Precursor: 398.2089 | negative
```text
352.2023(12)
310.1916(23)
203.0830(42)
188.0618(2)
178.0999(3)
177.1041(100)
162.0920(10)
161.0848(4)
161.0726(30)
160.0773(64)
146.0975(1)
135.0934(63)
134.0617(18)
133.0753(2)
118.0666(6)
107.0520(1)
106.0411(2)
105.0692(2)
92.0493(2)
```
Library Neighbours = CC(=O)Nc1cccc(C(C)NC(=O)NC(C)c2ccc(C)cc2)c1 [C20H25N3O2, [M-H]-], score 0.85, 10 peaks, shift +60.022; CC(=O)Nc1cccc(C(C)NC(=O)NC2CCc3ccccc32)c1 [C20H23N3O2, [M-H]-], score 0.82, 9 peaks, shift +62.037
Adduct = [M+HCOO]-
Formula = C21H27N3O2
Fragments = 203.0830 C11H11N2O2-, 177.1041 C10H13N2O-, 161.0726 C9H9N2O-, 160.0773 C10H10NO-, 135.0934 C8H11N2-
Smiles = c1(C)ccc(C)cc1C(C)NC(=O)NC(C)c1cccc(NC(C)=O)c1
Instrument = Bruker timsTOF Pro 2
Collision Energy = 40 eV
Ccs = 197.3
